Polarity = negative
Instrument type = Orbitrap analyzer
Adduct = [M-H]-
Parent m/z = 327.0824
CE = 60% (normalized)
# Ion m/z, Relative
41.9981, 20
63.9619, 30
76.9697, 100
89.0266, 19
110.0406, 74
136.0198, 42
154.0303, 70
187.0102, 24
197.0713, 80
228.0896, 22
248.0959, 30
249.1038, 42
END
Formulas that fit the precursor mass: C14H17FN2O4S (+1.1 ppm), C13H15F2N4O2P (-1.2 ppm), C12H22FO5PS (-3.9 ppm), C19H14F2O3 (-4.3 ppm), C11H15F3N2O6 (+4.4 ppm); 38 CHNOPSFCl formulas within 5 ppm. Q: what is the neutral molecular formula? C14H17FN2O4S. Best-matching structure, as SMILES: CS(=O)(=O)Nc1cc(C(=O)N2CCOCC23CC3)ccc1F.
